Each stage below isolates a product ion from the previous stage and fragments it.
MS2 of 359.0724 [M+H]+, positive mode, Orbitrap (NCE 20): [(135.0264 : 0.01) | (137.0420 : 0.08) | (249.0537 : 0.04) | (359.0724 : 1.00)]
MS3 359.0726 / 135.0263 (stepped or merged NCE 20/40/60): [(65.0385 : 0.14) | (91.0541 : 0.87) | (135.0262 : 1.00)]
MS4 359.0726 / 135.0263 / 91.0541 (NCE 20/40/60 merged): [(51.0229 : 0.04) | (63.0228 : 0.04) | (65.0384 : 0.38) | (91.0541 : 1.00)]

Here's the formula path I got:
C17H16ClN4OS+, minus C9H9ClN4O gives C8H7S+, minus CS gives C7H7+
1. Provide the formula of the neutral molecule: C17H15ClN4OS
2. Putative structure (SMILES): O=C(NCCSc1ccccc1)c1cc(-n2cnnc2)ccc1Cl
